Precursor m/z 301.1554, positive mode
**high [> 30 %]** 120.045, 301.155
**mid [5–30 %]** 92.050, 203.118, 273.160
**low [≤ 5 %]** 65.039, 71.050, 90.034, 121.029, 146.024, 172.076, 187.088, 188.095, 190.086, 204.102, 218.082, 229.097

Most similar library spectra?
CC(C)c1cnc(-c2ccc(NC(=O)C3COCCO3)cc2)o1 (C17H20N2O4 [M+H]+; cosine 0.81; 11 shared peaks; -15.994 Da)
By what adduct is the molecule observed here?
[M+H]+
Chemical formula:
C17H20N2O3
Characteristic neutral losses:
CO (carbon monoxide) to 273.160
Please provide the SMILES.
N(C(=O)C1CCCO1)c1ccc(-c2ncc(C(C)C)o2)cc1
Instrument:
Bruker timsTOF Pro 2
Energy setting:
20/40/60 eV combined
Collision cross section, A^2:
179.8
